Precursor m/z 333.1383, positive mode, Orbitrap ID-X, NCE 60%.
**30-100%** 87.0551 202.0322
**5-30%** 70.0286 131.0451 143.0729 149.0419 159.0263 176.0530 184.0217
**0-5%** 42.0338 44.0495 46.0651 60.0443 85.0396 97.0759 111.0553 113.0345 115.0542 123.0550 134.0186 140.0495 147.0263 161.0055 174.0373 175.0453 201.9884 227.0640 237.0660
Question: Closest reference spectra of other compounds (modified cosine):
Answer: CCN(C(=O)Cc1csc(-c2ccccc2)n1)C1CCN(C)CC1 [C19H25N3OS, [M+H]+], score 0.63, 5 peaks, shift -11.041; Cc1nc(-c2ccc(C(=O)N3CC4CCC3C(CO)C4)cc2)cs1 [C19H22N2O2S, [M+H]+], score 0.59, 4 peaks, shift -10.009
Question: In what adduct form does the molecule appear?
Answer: [M+H]+
Question: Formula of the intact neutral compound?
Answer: C16H20N4O2S
Question: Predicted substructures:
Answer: imide, tertiary amine, urea, benzene ring, thiophene
Question: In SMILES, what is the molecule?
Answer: CN(C)C(CNC(=O)N1CCNC1=O)c1csc2ccccc12
